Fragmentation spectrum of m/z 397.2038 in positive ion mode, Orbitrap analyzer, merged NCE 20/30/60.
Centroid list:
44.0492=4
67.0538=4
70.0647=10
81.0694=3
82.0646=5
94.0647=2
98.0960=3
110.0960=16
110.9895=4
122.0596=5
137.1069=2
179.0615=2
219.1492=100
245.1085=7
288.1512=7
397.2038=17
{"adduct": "[M+H]+", "formula": "C22H25FN4O2", "fragments": "288.1512 C16H19FN3O+, 245.1085 C14H14FN2O+, 219.1492 C13H19N2O+, 122.0596 C7H8NO+, 110.0960 C7H12N+, 82.0646 C5H8N+, 70.0647 C4H8N+, 67.0538 C5H7+", "groups": "tertiary amine, benzene ring, piperidine, pyrimidine, aryl fluoride", "smiles": "Cc1nc2cc(F)ccc2c(=O)n1CC1CCN(Cc2cc(C3CC3)on2)CC1"}
